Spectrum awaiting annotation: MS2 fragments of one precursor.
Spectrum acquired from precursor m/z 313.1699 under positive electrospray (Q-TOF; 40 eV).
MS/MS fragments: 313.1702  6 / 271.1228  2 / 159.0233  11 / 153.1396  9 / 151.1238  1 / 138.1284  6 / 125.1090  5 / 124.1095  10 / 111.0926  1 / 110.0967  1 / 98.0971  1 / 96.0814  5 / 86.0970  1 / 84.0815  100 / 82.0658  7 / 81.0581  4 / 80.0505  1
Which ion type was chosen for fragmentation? [M+H]+. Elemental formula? C14H24N4O2S. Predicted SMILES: C1CCN2CC(CC)N(S(=O)(=O)c3cnn(CC)c3)CC12.
